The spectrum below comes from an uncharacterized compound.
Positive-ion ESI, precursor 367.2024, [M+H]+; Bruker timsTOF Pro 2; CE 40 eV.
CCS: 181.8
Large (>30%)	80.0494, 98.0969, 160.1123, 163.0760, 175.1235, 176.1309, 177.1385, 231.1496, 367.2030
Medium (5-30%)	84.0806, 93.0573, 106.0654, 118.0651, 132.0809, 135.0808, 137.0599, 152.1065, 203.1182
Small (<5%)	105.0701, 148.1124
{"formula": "C22H26N2O3", "smiles": "C1Oc2ccc(OC)cc2CC1C(=O)N1CCCCCC1c1ccncc1", "name": "1-(6-methoxy-3,4-dihydro-2H-1-benzopyran-3-carbonyl)-2-(pyridin-4-yl)azepane"}
